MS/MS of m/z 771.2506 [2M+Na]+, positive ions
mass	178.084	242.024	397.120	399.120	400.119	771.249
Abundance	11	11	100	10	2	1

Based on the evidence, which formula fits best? C19H22N2O4S
Can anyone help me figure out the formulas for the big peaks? 242.024 C11H9NNaO2S+, 178.084 C8H13NNaO2+
Rings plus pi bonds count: 10
2D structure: Cc1ccccc1-c1nc(C(=O)N(CCC(=O)O)CC2CCCO2)cs1
MS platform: Bruker timsTOF Pro 2
CE: stepped 20/40/60 eV
Collision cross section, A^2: 261.1
